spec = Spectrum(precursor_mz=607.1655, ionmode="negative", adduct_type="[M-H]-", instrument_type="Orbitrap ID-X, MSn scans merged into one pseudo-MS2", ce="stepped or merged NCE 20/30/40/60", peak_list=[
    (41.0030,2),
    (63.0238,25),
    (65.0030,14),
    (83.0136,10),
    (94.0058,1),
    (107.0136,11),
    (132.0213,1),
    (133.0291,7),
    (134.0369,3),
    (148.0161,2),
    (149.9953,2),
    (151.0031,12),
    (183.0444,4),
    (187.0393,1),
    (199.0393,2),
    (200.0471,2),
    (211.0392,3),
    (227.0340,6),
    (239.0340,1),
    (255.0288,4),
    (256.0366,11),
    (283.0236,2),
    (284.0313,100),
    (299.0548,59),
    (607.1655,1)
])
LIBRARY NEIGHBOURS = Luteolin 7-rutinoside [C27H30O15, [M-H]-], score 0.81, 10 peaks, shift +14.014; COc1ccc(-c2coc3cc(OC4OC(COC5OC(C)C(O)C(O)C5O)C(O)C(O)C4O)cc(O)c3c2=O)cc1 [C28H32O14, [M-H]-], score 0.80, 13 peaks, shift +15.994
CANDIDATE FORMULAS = C23H32F4O14 (-0.1 ppm), C26H37Cl2F2N4O2PS (+1.3 ppm), C28H32O15 (-2.2 ppm), C20H32F4N6O7S2 (+2.9 ppm); 469 CHNOPSFCl formulas within 5 ppm
FORMULA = C28H32O15
FRAGMENTS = 299.0548 C16H11O6-; 284.0313 C15H8O6-; 151.0031 C7H3O4-; 65.0030 C4HO-; 63.0238 C5H3-
DIAGNOSTIC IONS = 151.0031 = flavonoid A-ring RDA ion (1,3A-)
RDBE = 13
NAME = diosmin
SMILES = O1C(C)C(O)C(O)C(O)C1OCC1OC(Oc2cc(O)c3c(=O)cc(-c4ccc(OC)c(O)c4)oc3c2)C(O)C(O)C1O
